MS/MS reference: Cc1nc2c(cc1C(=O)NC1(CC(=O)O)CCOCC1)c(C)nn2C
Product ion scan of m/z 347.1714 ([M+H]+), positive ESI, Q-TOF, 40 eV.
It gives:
160.0875 ... 249 | 188.0825 ... 1000 | 205.1090 ... 364 | 287.1514 ... 25 | 347.1731 ... 108
